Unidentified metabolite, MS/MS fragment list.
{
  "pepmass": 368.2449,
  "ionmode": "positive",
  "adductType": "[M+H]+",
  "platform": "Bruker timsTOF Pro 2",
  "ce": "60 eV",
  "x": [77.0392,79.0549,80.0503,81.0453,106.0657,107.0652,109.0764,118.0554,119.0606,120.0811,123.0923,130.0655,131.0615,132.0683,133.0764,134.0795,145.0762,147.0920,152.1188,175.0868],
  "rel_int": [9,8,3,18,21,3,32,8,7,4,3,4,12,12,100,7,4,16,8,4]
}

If [M+H]+ is correct, the neutral compound is 368.2449 - 1.0073 = 367.2376 Da.
Neutral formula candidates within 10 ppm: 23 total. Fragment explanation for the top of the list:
C21H29N5O +1.1 ppm, 94%
C19H34N3O2P -3.4 ppm, 97%
C18H33N5OS -8.1 ppm, 97%
Coverage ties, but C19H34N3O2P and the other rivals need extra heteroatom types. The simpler C21H29N5O is right (+1.1 ppm; RDBE 10).
Can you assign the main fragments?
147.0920 C9H11N2+, loss of C12H19N3O
133.0764 C8H9N2+, loss of C13H21N3O
132.0683 C8H8N2+, loss of C13H22N3O
131.0615 C8H7N2+, loss of C13H23N3O
109.0764 C6H9N2+, loss of C15H21N3O
106.0657 C7H8N+, loss of C14H22N4O
81.0453 C4H5N2+, loss of C17H25N3O
Substructures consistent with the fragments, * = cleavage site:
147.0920 *C1C2CCC1(c1ccnn1*)C2
109.0764 *c1ccnn1C(C)C
81.0453 *c1cnn(C)c1*
So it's CC(C)n1nccc1C12CCC(C1)C2C(=O)N1CCCc2c(cnn2C)C1, which fits C21H29N5O.
